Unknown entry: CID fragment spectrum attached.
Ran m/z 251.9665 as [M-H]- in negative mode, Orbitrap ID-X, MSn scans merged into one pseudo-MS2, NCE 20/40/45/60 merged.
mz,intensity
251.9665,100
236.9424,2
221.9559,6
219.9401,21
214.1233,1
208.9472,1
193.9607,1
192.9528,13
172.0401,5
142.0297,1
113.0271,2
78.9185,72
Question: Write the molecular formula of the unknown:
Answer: C10H8BrNO2
Question: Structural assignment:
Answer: COC(=O)c1c[nH]c2cc(Br)ccc12
Question: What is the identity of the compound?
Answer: Methyl 6-bromo-1H-indole-3-carboxylate
Question: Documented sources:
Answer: Iotrochota purpurea
